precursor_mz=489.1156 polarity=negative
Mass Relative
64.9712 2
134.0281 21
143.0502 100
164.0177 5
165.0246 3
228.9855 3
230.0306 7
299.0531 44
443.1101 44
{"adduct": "[M+HCOO]-", "formula": "C22H24N2O4S2", "smiles": "O=C(Cc1ccc(S(=O)(=O)N2CCCC2)s1)NCCOc1ccc2ccccc2c1", "instrument": "Bruker timsTOF Pro 2", "collision_energy": "20/40/60 eV combined", "ccs": "209.6"}
